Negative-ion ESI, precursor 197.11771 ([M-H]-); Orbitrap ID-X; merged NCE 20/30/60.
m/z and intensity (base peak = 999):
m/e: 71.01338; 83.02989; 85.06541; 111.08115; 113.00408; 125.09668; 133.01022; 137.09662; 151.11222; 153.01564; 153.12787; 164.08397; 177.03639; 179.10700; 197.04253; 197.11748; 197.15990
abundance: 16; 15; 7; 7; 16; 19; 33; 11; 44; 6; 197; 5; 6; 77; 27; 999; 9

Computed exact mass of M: 198.1256
Neutral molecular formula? C11H18O3
Formula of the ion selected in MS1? C11H17O3-
Fragment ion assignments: 179.10700 C11H15O2-, 153.12787 C10H17O-, 151.11222 C10H15O-
Elucidated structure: O=C(O)C1CC(O)(C2CCCCC2)C1
Name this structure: 3-cyclohexyl-3-hydroxycyclobutane-1-carboxylic acid
